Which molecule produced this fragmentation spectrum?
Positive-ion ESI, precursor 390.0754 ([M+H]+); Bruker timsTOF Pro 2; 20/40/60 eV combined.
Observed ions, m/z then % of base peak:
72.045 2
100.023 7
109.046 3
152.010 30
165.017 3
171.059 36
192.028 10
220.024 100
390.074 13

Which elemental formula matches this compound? C18H16FN3O2S2
Write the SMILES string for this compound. O=C(Cc1nc(-c2ccc(F)cc2)cs1)N1CCOC(c2nccs2)C1
Compound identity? 2-[4-(4-fluorophenyl)-1,3-thiazol-2-yl]-1-[2-(1,3-thiazol-2-yl)morpholin-4-yl]ethan-1-one
